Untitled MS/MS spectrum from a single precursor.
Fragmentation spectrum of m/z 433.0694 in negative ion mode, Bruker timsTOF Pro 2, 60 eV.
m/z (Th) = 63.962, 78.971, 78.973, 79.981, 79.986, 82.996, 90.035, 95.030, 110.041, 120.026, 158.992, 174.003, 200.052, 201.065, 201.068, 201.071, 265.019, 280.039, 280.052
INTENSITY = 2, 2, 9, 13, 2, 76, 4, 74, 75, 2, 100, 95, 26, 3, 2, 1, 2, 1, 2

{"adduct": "[M-H]-", "neutral_mass": "434.0770", "precursor_ion": "C20H18FN2O4S2-", "fragments": "174.003 C6H5FNO2S-; 158.992 C6H4FO2S-; 82.996 C4H3S-", "formula": "C20H19FN2O4S2", "rdbe": "12", "groups": "amide, methoxy, aniline nitrogen, sulfonamide, benzene ring, thiophene, aryl fluoride", "smiles": "c1cc(S(=O)(=O)N(CC(=O)NCc2cccs2)c2ccccc2OC)ccc1F"}
